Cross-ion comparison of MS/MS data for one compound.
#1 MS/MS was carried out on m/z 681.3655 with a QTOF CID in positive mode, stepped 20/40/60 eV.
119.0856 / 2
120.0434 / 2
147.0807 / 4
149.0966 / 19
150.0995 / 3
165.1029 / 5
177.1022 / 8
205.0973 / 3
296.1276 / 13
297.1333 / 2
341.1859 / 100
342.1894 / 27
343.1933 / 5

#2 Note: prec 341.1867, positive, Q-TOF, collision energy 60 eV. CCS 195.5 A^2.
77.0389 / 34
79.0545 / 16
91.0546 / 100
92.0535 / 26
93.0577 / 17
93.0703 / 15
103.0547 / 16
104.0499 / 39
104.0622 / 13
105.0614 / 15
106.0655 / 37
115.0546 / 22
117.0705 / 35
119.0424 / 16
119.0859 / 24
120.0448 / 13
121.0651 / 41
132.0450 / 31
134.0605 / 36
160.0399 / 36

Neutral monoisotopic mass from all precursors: 340.1791 from 681.3655 as [2M+H]+, 340.1794 from 341.1867 as [M+H]+.
1. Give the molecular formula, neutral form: C20H24N2O3
2. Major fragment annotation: from the [2M+H]+ precursor, 341.1859 C20H25N2O3+, 296.1276 C18H18NO3+, 177.1022 C10H13N2O+, 165.1029 C9H13N2O+, 149.0966 C10H13O+
3. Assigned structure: CCc1ccc(C)cc1OCC(=O)Nc1cccc(C(=O)NCC)c1
